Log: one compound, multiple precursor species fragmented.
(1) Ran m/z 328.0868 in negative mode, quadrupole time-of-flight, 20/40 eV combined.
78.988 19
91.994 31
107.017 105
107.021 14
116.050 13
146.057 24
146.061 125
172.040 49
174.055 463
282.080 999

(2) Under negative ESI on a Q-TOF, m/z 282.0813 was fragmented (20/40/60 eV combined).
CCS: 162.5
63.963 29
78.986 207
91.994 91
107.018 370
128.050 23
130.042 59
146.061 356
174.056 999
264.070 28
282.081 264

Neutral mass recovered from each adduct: 283.0886 from 328.0868 as [M+HCOO]-; 283.0886 from 282.0813 as [M-H]-.
Elemental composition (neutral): C13H17NO4S
Can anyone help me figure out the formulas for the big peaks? from the [M+HCOO]- precursor, 282.080 C13H16NO4S-, 174.055 C10H8NO2-, 146.061 C9H8NO-, 107.017 C3H7O2S-, 91.994 C2H4O2S-
Structural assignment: CC(C(=O)NC1c2ccccc2CC1O)S(C)(=O)=O
